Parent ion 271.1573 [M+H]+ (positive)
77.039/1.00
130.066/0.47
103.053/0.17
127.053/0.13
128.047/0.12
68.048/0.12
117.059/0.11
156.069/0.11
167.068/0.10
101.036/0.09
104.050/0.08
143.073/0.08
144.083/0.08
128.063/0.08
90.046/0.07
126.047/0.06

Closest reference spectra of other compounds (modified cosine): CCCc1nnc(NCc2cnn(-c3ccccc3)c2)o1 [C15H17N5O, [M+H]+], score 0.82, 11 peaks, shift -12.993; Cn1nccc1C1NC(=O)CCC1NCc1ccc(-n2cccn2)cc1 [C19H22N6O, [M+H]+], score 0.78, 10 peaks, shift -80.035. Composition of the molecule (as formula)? C15H18N4O. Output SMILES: Cc1nn(-c2ccccc2)cc1CNC1(C(N)=O)CC1. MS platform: Bruker timsTOF Pro 2. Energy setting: 60 eV. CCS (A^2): 163.5.
